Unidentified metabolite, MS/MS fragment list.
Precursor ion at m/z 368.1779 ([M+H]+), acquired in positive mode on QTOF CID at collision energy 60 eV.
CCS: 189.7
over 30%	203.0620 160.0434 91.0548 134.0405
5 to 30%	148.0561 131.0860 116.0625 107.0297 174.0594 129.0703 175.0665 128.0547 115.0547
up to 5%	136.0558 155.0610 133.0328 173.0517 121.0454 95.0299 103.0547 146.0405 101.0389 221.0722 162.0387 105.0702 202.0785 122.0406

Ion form [M+H]+; neutral M computed as 368.1779 - 1.0073 = 367.1706.
Accurate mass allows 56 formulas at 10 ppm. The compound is C21H22FN3O2 (+2.8 ppm, 12 rings plus double bonds).
Which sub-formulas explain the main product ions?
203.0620 C11H8FN2O+, loss of C10H15NO
175.0665 C10H8FN2+, loss of C11H15NO2
174.0594 C10H7FN2+, loss of C11H16NO2
173.0517 C10H6FN2+, loss of C11H17NO2
160.0434 C9H5FN2+, loss of C12H18NO2
131.0860 C10H11+, loss of C11H12FN3O2
129.0703 C10H9+, loss of C11H14FN3O2
115.0547 C9H7+, loss of C12H16FN3O2
91.0548 C7H7+, loss of C14H16FN3O2; benzyl/tropylium
Fragments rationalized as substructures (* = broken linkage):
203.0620 *C(=O)c1cc(C)n(-c2ccc(F)cc2)n1
175.0665 *c1cc(C)n(-c2ccc(F)cc2)n1
174.0594 *c1cc(C)n(-c2ccc(F)cc2)n1
173.0517 *c1cc(C)n(-c2ccc(F)cc2)n1
Note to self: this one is Cc1cc(C(=O)NC(CCO)Cc2ccccc2)nn1-c1ccc(F)cc1, C21H22FN3O2.
